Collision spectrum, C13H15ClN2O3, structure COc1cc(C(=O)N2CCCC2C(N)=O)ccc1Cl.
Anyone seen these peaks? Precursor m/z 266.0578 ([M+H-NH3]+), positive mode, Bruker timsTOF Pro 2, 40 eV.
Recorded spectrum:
77.0383:249[C6H5+] 78.0481:32[C6H6+] 110.9965:36 110.9997:160[C6H4Cl+] 113.0136:64[C6H6Cl+] 125.9877:209[C6H3ClO+] 141.0099:626[C7H6ClO+] 149.0243:43 169.0048:999[C8H6ClO2+] 170.0128:46[C8H7ClO2+] 170.9952:66
